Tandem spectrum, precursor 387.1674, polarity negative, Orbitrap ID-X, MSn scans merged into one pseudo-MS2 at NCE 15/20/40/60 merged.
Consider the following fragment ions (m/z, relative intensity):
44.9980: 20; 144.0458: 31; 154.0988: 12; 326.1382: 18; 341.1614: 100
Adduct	[M+HCOO]-
Neutral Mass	342.1692
Candidate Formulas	C18H22N4O3 (0.0 ppm), C17H30Cl2F2 (-0.2 ppm), C12H23N8O2P (+3.0 ppm); 25 CHNOPSFCl formulas within 5 ppm
Formula	C18H22N4O3
Smiles	N1C(=O)N(C)C2CCN(C(=O)Cc3c[nH]c4ccc(OC)cc34)CC12
